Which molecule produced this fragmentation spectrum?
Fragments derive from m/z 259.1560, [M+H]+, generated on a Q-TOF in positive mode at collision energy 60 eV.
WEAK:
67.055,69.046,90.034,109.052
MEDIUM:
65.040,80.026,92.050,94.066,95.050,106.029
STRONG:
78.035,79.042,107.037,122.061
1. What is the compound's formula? C14H18N4O
2. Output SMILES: COc1cncc(CN2CCCC2c2ncc[nH]2)c1
